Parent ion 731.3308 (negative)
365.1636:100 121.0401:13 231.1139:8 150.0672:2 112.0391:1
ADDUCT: [2M-H]-
NEUTRAL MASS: 366.1692
FORMULA: C20H22N4O3
PRECURSOR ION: C40H43N8O6-
RDBE: 12
SMILES: CN1C(=O)CCC(C(=O)N2CCc3nc[nH]c(=O)c3C2)C1c1ccccc1
INSTRUMENT: Bruker timsTOF Pro 2
COLLISION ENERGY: 60 eV
CCS: 257.5
